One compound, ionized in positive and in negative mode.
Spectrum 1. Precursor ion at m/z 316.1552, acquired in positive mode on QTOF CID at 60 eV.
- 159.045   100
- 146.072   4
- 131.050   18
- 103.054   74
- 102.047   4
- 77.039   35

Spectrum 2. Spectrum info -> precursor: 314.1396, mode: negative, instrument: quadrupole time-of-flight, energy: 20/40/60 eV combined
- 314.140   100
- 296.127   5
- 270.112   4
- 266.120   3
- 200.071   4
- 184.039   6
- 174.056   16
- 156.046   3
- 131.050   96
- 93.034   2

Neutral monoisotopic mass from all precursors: 315.1479 from 316.1552 as [M+H]+; 315.1469 from 314.1396 as [M-H]-.
{"formula": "C18H21NO4", "fragments": "from the [M-H]- precursor, 296.127 C18H18NO3-; 270.112 C16H16NO3-; 184.039 C11H6NO2-; 174.056 C10H8NO2-; 131.050 C9H7O-", "smiles": "Cc1oc2ccccc2c1C(=O)NC1CC(O)C12CCOCC2", "name": "N-[(1R,3R)-3-hydroxy-7-oxaspiro[3.5]nonan-1-yl]-2-methyl-1-benzofuran-3-carboxamide"}
